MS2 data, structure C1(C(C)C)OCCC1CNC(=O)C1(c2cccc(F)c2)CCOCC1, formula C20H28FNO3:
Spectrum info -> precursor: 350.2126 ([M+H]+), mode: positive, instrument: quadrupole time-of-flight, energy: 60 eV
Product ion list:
Abundant [above 30% of base peak]	109.0457 149.0772
Less abundant [5-30%]	103.0549 115.0553 121.0457 123.0612 129.0704 133.0455 134.0537 135.0612 146.0534 161.0766
Low abundance [below 5%]	67.0542 83.0295 101.0391 128.0616
